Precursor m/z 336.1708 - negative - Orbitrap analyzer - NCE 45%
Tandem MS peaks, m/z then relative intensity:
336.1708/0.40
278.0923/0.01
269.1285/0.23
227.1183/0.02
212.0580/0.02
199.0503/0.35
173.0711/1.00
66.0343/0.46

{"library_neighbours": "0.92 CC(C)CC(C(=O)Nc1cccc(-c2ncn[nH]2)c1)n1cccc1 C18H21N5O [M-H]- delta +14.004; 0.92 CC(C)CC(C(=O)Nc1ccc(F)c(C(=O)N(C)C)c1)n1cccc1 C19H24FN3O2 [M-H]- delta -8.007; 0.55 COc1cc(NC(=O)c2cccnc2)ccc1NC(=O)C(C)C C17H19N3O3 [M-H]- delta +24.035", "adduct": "[M-H]-", "formula": "C20H23N3O2", "fragments": "269.1285 C16H17N2O2-, 199.0503 C11H7N2O2-, 173.0711 C10H9N2O-, 66.0343 C4H4N-", "smiles": "Cc1cc(=O)[nH]c2cc(NC(=O)C(CC(C)C)n3cccc3)ccc12"}
